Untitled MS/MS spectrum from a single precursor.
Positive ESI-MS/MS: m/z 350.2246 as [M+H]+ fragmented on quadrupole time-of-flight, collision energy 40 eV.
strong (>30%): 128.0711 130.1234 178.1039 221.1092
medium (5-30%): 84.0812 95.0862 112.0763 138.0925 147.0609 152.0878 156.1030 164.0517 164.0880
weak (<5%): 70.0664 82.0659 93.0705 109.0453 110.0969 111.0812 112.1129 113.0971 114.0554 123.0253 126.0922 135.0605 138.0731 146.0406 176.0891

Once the [M+H]+ adduct is accounted for, M = 350.2246 - 1.0073 = 349.2173 Da.
Of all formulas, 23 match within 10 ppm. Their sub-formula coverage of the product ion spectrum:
C20H32NO2P +0.7 ppm, 81%
C19H28FN3O2 +2.2 ppm, 99%
C14H31N5O3S +7.3 ppm, 95%
Unlike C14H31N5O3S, C19H28FN3O2 can explain m/z 147.0609, namely as C10H8F+.
Selected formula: C19H28FN3O2 (error +2.2 ppm, RDBE 7).
Assigned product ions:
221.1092 C12H14FN2O+, loss of C7H15NO
178.1039 C11H13FN+, loss of C8H16N2O2
156.1030 C8H14NO2+, loss of C11H15FN2
130.1234 C7H16NO+, loss of C12H13FN2O
128.0711 C6H10NO2+, loss of C13H19FN2
95.0862 C7H11+, loss of C12H18FN3O2
84.0812 C5H10N+, loss of C14H19FN2O2; tetrahydropyridinium (piperidine type)
Structural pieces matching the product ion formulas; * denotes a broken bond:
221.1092 *C(=O)NC1CCN(C)C1c1ccc(F)cc1
178.1039 *C1CCN(C)C1c1ccc(F)cc1
156.1030 *C(=O)N1CCCCC1CCO
130.1234 *N1CCCCC1CCO
Answer: C19H28FN3O2, CN1CCC(NC(=O)N2CCCCC2CCO)C1c1ccc(F)cc1
